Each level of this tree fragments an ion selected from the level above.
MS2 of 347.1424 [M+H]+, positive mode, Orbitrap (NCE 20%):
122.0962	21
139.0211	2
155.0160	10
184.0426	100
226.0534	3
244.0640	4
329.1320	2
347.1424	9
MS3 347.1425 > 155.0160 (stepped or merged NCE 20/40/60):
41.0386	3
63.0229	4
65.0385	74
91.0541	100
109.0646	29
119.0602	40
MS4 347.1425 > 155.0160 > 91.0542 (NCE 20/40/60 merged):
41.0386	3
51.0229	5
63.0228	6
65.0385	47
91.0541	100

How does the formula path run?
C18H23N2O3S+ -(C11H16N2O)-> C7H7O2S+ -(O2S)-> C7H7+
1. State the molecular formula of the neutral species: C18H22N2O3S
2. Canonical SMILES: c1cc(C)c(NC(=O)CCNS(=O)(=O)c2ccc(C)cc2)c(C)c1
